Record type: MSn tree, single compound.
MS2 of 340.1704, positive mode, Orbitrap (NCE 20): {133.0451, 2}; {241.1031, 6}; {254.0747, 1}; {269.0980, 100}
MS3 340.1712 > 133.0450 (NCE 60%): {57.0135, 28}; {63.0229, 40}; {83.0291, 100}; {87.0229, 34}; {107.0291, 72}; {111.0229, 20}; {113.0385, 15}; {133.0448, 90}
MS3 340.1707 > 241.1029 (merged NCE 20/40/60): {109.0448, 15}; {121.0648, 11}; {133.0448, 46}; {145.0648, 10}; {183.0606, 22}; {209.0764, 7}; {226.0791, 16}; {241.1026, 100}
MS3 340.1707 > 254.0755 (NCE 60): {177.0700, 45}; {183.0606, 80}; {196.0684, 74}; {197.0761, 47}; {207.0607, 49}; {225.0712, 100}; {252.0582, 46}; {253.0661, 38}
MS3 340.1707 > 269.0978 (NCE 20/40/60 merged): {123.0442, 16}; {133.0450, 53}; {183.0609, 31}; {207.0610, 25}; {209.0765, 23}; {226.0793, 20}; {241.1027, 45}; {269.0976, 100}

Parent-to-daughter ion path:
C21H23FNO2+ -(C12H17NO2)-> C9H6F+
C21H23FNO2+ -(C5H9NO)-> C16H14FO+
C21H23FNO2+ -(C5H12N)-> C16H11FO2+
C21H23FNO2+ -(C4H9N)-> C17H14FO2+
adduct	[M+H]+
formula	C21H22FNO2
smiles	C1CCN(CC2=C(c3ccc(F)cc3)c3cc(OC)ccc3OC2)C1
